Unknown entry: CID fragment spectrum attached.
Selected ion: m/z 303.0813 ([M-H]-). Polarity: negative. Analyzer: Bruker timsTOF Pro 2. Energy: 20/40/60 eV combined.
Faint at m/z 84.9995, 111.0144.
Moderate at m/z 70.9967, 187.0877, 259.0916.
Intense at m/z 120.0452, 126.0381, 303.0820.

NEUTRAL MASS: 304.0882
PRECURSOR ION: C15H15N2O3S-
FRAGMENTS: 259.0916 C14H15N2OS-; 126.0381 C6H8NS-; 120.0452 C7H6NO-
NEUTRAL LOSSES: CO2 (carbon dioxide) to 259.0916
FORMULA: C15H16N2O3S
RDBE: 9
GROUPS: carboxylic acid; amide; benzene ring; thiazole
SMILES: Cc1csc(C(C)CNC(=O)c2ccc(C(=O)O)cc2)n1
NAME: 4-{[2-(4-methyl-1,3-thiazol-2-yl)propyl]carbamoyl}benzoic acid
